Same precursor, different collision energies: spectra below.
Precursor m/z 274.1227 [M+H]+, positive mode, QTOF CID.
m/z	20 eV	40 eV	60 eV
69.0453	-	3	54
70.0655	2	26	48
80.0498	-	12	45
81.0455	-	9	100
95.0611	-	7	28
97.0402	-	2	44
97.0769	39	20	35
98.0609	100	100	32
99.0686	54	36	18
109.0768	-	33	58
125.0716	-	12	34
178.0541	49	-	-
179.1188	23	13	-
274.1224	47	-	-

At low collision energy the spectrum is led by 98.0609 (C5H8NO+); at high energy, 81.0455 (C4H5N2+) takes over.
{"fragments": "179.1188 C10H15N2O+; 178.0541 C6H12NO3S+; 125.0716 C6H9N2O+; 109.0768 C6H9N2+; 99.0686 C5H9NO+; 98.0609 C5H8NO+; 97.0769 C5H9N2+; 97.0402 C4H5N2O+", "formula": "C11H19N3O3S", "smiles": "CCn1cc(C2OCCCC2NS(C)(=O)=O)cn1"}
